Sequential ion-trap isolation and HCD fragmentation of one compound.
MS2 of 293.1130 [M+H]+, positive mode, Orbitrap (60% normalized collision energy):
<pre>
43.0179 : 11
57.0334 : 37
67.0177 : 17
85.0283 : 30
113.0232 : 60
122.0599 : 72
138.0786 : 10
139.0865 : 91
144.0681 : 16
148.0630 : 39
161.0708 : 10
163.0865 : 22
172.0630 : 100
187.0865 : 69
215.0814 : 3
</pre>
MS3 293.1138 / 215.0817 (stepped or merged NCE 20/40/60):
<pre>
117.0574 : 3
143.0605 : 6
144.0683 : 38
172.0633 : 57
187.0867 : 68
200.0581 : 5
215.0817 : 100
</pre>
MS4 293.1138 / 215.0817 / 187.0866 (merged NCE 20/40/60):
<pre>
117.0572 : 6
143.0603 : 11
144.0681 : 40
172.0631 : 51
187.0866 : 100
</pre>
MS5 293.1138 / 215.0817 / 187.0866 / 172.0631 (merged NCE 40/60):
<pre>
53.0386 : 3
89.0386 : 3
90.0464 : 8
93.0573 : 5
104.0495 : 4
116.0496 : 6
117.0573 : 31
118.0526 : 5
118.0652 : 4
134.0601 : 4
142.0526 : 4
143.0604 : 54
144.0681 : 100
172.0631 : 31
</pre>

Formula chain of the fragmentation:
C14H17N2O5+, minus C2H6O3 gives C12H11N2O2+, minus CO gives C11H11N2O+, minus CH3 gives C10H8N2O+
Identify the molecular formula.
C14H16N2O5
2D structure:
COc1ccc(NC(C)=O)c(NC(=O)C2CC2C(=O)O)c1
